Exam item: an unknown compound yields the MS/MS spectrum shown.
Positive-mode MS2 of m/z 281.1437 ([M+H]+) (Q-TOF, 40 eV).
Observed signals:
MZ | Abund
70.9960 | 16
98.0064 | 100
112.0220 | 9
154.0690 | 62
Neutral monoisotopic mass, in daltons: 280.1358
Ion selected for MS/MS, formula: C13H21N4OS+
Dominant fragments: 154.0690 C8H12NS+; 98.0064 C4H4NS+
Which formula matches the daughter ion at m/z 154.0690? C8H12NS+
What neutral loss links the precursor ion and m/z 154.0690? C5H9N3O
Candidate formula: C13H20N4OS
What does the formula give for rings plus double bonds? 6
Which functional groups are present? alcohol, thiazole
Which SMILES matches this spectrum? CC(O)Cc1cn(Cc2csc(C(C)(C)C)n2)nn1
